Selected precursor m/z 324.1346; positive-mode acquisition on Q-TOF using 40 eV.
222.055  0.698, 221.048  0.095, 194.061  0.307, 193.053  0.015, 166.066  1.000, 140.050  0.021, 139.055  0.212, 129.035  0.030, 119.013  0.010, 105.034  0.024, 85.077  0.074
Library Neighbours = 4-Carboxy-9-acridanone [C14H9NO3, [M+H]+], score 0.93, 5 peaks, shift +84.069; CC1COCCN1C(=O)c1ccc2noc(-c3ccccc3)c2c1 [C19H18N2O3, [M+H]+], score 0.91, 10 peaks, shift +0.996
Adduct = [M+H]+
Formula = C18H17N3O3
Fragments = 222.055 C14H8NO2+, 221.048 C14H7NO2+, 194.061 C13H8NO+, 166.066 C12H8N+, 85.077 C4H9N2+
Diagnostic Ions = 105.034 = benzoyl
Groups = amide; benzene ring
Name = 4-[(3-phenyl-2,1-benzoxazol-5-yl)formamido]butanamide
Smiles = NC(=O)CCCNC(=O)c1ccc2noc(-c3ccccc3)c2c1
